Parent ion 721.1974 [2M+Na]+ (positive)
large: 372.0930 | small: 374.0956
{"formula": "C17H14F3N3O2", "instrument": "Bruker timsTOF Pro 2", "collision_energy": "20 eV", "ccs": "246.7"}
